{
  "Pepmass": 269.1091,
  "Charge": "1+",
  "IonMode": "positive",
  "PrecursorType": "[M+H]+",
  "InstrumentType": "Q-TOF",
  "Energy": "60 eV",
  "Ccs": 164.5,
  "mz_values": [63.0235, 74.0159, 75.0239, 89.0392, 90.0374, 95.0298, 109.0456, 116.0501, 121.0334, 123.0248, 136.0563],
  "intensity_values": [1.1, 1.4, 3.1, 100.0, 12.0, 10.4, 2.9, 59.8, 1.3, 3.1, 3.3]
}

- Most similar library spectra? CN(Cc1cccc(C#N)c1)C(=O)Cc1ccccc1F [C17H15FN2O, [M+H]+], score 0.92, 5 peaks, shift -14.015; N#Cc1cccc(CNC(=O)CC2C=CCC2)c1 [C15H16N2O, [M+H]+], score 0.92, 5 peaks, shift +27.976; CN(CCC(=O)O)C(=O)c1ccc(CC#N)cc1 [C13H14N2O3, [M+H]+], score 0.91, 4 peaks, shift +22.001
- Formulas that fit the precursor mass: C10H21ClN2O2S (+2.2 ppm), C16H13FN2O (+2.4 ppm), C8H17FN4O3S (+4.8 ppm), C9H10F2N8 (+8.1 ppm); 23 CHNOPSFCl formulas within 10 ppm
- Candidate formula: C16H13FN2O
- Hallmark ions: 109.0456 = fluorobenzyl
- Compound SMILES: CN(Cc1cccc(C#N)c1)C(=O)c1ccccc1F
